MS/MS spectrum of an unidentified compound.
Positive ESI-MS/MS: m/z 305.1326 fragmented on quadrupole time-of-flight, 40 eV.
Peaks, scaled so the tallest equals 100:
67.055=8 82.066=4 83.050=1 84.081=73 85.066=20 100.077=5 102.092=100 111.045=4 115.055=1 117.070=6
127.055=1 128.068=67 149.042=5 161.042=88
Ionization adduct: [M+H]+
Molecular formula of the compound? C16H20N2O2S
Candidate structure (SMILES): O=C(NCCc1csc2ccccc12)N1CCCC1CO
